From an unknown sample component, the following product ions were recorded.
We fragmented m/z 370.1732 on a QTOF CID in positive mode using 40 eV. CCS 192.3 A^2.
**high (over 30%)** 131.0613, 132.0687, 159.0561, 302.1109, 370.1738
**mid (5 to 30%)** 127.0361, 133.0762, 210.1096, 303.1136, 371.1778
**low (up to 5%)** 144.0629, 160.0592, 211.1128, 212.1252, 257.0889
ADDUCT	[M+H]+
NEUTRAL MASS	369.1653
PRECURSOR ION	C21H22F2N3O+
FRAGMENTS	302.1109 C16H14F2N3O+; 159.0561 C9H7N2O+; 132.0687 C8H8N2+
FORMULA	C21H21F2N3O
RDBE	12
GROUPS	amide, benzene ring, pyridine, aryl fluoride
SMILES	C(C(=O)N(Cc1c(F)cccc1F)C1CCCC1)c1c[nH]c2ncccc12
